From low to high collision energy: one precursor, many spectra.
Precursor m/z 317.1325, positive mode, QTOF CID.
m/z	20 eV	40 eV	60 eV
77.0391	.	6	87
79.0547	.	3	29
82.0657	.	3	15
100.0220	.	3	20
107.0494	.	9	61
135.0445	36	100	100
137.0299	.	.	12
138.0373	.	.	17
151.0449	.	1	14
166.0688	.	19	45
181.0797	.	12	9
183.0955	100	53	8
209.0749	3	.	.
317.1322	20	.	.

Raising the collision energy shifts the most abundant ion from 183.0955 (C9H15N2S+) to 135.0445 (C8H7O2+).
Precursor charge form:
[M+H]+
MS2 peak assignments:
183.0955 C9H15N2S+; 181.0797 C9H13N2S+; 166.0688 C9H12NS+; 151.0449 C8H9NS+; 138.0373 C7H8NS+; 137.0299 C7H7NS+; 135.0445 C8H7O2+; 107.0494 C7H7O+
Provide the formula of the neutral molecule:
C17H20N2O2S
Structure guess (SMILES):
Cc1ccc(C(=O)N2CCC(c3ncc(C)s3)CC2)c(O)c1
